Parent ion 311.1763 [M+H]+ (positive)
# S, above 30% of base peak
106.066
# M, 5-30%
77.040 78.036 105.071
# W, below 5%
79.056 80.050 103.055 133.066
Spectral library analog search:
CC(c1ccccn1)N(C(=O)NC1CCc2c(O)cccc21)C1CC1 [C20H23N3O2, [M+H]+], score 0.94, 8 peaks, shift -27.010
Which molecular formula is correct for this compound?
C19H22N2O2
Structure, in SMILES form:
CN(CCc1ccncc1)C(=O)CC1CCOc2ccccc21
MS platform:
Bruker timsTOF Pro 2
Collision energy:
60 eV
Collision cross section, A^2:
165.7
